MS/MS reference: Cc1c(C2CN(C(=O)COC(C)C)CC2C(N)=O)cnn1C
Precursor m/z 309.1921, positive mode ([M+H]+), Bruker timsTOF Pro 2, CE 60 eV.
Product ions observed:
strong (>30%): 109.0764 121.0765 132.0687 138.1025 147.0925
medium (5-30%): 106.0655 123.0918 133.0751
CCS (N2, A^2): 177.3
